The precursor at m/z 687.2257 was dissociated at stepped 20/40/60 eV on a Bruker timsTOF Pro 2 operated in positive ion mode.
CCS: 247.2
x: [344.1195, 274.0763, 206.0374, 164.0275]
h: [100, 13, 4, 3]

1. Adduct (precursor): [2M+H]+
2. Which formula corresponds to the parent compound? C16H17N5O2S
3. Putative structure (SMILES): s1c(NC(=O)CCC)nc2ccc(NC(=O)Cn3ccnc3)cc12
4. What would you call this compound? N-{6-[2-(1H-imidazol-1-yl)acetamido]-1,3-benzothiazol-2-yl}butanamide
